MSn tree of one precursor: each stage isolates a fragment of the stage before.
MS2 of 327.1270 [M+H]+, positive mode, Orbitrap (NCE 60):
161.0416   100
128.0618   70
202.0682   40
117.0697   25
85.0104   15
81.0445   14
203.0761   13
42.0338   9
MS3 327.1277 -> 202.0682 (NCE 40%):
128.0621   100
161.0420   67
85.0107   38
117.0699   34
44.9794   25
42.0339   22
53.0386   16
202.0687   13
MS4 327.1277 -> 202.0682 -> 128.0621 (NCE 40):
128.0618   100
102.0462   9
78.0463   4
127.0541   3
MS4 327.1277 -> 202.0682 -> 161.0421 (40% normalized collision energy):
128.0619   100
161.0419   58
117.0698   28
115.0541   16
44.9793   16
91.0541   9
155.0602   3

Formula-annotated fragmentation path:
C17H19N4OS+ -(C5H7N3O)-> C12H12NS+ -(C2H3N)-> C10H9S+
Formula	C17H18N4OS
Smiles	Cc1ccccc1-c1nc(C)c(CNC(=O)Cn2cccn2)s1
